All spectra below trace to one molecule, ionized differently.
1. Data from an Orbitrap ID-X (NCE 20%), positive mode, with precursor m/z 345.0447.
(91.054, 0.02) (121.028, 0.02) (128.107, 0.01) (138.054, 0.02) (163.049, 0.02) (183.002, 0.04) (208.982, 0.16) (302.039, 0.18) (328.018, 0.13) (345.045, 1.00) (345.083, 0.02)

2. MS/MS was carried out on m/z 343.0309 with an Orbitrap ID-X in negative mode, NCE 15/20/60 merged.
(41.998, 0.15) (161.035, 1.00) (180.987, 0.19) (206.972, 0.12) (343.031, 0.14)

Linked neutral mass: 344.0374 from 345.0447 as [M+H]+, 344.0382 from 343.0309 as [M-H]-
Formula	C17H13ClN2O2S
Fragments	from the [M+H]+ precursor, 328.018 C17H11ClNO2S+; 302.039 C16H13ClNOS+; 208.982 C10H6ClOS+; 183.002 C9H8ClS+
Smiles	Cc1ccc2c(Cl)c(C(=O)Nc3ccc(C(N)=O)cc3)sc2c1
